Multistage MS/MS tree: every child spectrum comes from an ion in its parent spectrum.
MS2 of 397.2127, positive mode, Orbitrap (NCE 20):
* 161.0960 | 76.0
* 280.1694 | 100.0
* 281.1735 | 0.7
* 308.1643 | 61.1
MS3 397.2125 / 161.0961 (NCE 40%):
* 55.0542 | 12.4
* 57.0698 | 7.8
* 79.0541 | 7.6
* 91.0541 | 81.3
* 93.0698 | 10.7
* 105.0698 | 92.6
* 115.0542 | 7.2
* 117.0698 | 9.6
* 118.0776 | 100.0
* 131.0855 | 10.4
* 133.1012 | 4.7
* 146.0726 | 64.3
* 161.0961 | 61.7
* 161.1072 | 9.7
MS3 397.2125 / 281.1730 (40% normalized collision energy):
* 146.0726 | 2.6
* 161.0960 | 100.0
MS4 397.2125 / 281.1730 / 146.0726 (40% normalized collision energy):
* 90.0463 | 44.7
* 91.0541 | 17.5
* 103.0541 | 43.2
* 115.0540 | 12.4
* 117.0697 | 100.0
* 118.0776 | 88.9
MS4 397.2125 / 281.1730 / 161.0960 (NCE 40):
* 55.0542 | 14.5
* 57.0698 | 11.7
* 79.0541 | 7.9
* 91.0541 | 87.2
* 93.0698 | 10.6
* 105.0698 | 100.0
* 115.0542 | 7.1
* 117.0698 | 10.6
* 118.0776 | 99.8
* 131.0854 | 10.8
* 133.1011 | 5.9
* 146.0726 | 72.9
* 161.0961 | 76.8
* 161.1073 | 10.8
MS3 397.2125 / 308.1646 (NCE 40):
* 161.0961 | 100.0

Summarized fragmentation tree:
C23H29N2O4+, minus C12H16N2O3 gives C11H13O+
C23H29N2O4+, minus C3H7NO2 gives C20H22NO2+
Which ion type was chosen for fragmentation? [M+H]+. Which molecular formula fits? C23H28N2O4. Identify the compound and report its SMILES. COC(=O)CNC(=O)C(Cc1ccccc1)NC(=O)c1ccc(C(C)(C)C)cc1.
